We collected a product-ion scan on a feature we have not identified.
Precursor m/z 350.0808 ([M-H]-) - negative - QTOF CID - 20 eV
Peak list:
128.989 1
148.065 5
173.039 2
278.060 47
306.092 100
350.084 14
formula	C15H17N3O5S
smiles	CCn1cc(S(=O)(=O)N(C)c2ccc(C(N)=O)cc2)cc1C(=O)O
name	4-[(4-carbamoylphenyl)(methyl)sulfamoyl]-1-ethyl-1H-pyrrole-2-carboxylic acid
